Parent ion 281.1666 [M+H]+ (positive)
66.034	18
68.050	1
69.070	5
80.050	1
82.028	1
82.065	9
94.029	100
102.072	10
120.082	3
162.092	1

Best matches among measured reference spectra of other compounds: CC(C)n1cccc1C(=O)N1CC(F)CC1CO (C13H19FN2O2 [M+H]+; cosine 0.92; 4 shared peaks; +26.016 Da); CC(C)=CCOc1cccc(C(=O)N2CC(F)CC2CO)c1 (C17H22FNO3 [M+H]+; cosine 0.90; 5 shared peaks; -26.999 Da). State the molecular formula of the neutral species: C15H21FN2O2. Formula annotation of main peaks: 102.072 C5H9FN+, 94.029 C5H4NO+, 82.065 C5H8N+, 69.070 C5H9+, 66.034 C4H4N+. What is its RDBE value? 6. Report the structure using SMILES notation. O=C(c1cccn1C1CCCC1)N1CC(F)CC1CO. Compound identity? [(2S,4S)-1-(1-cyclopentyl-1H-pyrrole-2-carbonyl)-4-fluoropyrrolidin-2-yl]methanol. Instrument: Bruker timsTOF Pro 2. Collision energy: 60 eV. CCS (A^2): 163.8.
